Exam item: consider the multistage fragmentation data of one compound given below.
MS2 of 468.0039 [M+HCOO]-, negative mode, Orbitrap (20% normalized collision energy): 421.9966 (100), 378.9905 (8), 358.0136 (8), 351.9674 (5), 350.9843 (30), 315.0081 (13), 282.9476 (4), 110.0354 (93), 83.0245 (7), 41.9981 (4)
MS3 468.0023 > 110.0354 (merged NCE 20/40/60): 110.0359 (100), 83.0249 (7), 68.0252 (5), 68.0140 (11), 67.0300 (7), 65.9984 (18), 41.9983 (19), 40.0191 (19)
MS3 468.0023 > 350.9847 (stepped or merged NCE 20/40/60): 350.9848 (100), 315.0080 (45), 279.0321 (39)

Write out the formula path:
C18H13Cl3N5O4- -(C14H9Cl3N2O3)-> C4H4N3O-
C18H13Cl3N5O4- -(CH8ClNO3)-> C17H5Cl2N4O-
{"formula": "C17H12Cl3N5O2", "name": "Carboxyamidotriazole", "smiles": "NC(=O)c1nnn(Cc2cc(Cl)c(C(=O)c3ccc(Cl)cc3)c(Cl)c2)c1N"}
